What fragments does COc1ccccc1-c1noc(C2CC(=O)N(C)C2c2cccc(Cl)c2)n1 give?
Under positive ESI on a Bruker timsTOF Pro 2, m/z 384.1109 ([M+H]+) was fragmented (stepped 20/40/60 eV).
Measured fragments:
mz <- c(151.0314, 116.0626, 115.0550, 154.0424, 149.0716, 236.0480, 208.0529, 179.0264, 384.1114, 234.0322, 149.0159, 120.0453)
intensity <- c(100, 39, 32, 13, 11, 11, 8, 7, 5, 5, 3, 2)
